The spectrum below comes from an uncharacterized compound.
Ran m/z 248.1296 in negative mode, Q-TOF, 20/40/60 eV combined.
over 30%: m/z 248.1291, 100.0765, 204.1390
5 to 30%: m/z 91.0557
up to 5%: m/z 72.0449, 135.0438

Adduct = [M-H]-
Neutral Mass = 249.1365
Precursor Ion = C14H18NO3-
Fragments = 204.1390 C13H18NO-, 100.0765 C5H10NO-, 91.0557 C7H7-, 72.0449 C3H6NO-
Neutral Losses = CO2 (carbon dioxide) to 204.1390
Formula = C14H19NO3
Rdbe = 6
Groups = carboxylic acid, amide, benzene ring
Smiles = CCC(C)C(=O)NCCc1cccc(C(=O)O)c1
